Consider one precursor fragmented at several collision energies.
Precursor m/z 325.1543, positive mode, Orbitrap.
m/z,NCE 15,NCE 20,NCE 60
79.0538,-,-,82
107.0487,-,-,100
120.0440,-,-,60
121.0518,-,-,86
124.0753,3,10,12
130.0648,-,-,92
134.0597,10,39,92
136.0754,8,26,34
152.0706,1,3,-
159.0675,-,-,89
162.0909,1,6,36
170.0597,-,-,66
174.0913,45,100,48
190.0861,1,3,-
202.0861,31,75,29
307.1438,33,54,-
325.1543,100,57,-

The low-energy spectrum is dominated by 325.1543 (C19H21N2O3+), the high-energy spectrum by 107.0487 (C7H7O+).
Precursor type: [M+H]+
Main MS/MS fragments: 307.1438 C19H19N2O2+, 202.0861 C12H12NO2+, 174.0913 C11H12NO+, 170.0597 C11H8NO+, 162.0909 C10H12NO+, 159.0675 C10H9NO+, 136.0754 C8H10NO+, 134.0597 C8H8NO+
From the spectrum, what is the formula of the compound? C19H20N2O3
SMILES: COc1ccccc1NC1C=CC(=O)C1Nc1ccccc1OC
So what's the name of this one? 4,5-bis(2-methoxyanilino)-2-cyclopenten-1-one
